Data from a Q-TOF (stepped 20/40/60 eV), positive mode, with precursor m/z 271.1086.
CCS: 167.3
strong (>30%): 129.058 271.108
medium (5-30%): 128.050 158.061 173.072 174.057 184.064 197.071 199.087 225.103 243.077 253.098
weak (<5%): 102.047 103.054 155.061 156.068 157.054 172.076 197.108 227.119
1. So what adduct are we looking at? [M+H]+
2. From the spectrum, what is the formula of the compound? C15H14N2O3
3. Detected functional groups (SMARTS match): carboxylic acid, amide, benzene ring, pyridine
4. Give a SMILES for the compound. n1cccc2cc(C(=O)NC3(C(=O)O)CCC3)ccc12
5. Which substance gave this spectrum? 1-(quinoline-6-amido)cyclobutane-1-carboxylic acid
